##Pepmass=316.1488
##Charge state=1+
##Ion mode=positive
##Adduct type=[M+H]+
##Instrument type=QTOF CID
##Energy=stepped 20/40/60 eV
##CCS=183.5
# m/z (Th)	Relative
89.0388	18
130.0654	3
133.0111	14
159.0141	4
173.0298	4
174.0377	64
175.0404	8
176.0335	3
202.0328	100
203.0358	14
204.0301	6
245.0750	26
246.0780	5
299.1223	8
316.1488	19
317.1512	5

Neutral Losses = H3N (ammonia) to 299.1223
Formula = C17H21N3OS
Smiles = Cc1nc(-c2ccc(C(=O)N3CCNC(C)(C)C3)cc2)cs1
